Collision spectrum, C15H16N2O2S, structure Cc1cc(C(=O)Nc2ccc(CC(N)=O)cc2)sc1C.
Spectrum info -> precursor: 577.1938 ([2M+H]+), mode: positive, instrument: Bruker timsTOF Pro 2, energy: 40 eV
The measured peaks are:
mass & Rel. Int. & annotation \\
139.0216 & 21 & C7H7OS+ \\
244.0798 & 100 & C14H14NOS+ \\
272.0743 & 57 & C15H14NO2S+ \\
289.1006 & 83 & C15H17N2O2S+ \\
CCS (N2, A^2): 241.5
